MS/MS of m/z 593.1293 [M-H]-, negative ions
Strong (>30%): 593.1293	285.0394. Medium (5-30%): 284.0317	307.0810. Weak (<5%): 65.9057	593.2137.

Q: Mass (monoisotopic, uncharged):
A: 594.1373
Q: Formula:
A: C30H26O13
Q: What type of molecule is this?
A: Flavonoid glycosides
Q: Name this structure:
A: Tiliroside
Q: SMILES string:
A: c1cc(O)ccc1-c1oc2cc(O)cc(O)c2c(=O)c1OC1OC(COC(=O)C=Cc2ccc(O)cc2)C(O)C(O)C1O
Q: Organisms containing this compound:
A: Quercus ilex, Phlomoides spectabilis, Pteridium aquilinum and 43 more
Q: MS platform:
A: Orbitrap ID-X
Q: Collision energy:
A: NCE 20
